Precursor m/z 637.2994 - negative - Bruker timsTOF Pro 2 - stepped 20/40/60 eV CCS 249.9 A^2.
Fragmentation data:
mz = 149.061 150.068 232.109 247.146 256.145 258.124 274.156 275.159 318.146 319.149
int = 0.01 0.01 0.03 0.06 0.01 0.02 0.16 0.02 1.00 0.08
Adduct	[2M-H]-
Formula	C16H21N3O4
Precursor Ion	C32H41N6O8-
Fragments	318.146 C16H20N3O4-; 274.156 C15H20N3O2-; 232.109 C12H14N3O2-
Smiles	CCc1cc(C(=O)Nc2cnn(C(C)(C)C(=O)O)c2)oc1CC
